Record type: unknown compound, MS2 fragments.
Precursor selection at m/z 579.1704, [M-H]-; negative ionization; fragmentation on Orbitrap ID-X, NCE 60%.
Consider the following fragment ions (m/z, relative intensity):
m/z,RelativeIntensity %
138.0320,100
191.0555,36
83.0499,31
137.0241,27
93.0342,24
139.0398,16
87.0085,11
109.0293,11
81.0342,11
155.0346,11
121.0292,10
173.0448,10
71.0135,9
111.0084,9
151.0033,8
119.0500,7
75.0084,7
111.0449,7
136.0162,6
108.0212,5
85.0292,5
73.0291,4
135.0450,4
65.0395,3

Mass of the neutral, [M-H]- basis: 579.1704 + 1.0073 = 580.1777 Da
The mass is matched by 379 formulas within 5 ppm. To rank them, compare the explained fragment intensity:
C20H29FN6O13 0.0 ppm, 100%
C16H25F5N10O8 0.0 ppm, 100%
C24H24N10O8 -0.3 ppm, 100%
C22H32F4O13 -0.4 ppm, 100%
C27H32O14 -2.6 ppm, 100%
Result: C27H32O14 (-2.6 ppm, RDBE 12). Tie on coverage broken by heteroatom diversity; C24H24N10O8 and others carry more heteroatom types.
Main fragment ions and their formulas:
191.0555 C7H11O6-, loss of C20H20O8
138.0320 C7H6O3-, loss of C20H25O11
137.0241 C7H5O3-, loss of C20H26O11
93.0342 C6H5O-, loss of C21H26O13
83.0499 C5H7O-, loss of C22H24O13
Fragment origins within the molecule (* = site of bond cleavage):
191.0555 *OC(=O)C1(O)C(O)CCC(O)C1O
138.0320 *OCc1cc(O)ccc1O*
137.0241 *OCc1cc(O)ccc1O*
93.0342 *c1ccc(O)cc1*
What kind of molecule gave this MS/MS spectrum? Organic oxygen compounds > Organooxygen compounds > Carbohydrates and carbohydrate conjugates
The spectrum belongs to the C27H32O14 compound O=C(OCC1OC(Oc2ccc(O)cc2COC(=O)C2(O)C(O)CCC(O)C2O)C(O)C(O)C1O)c1ccccc1.
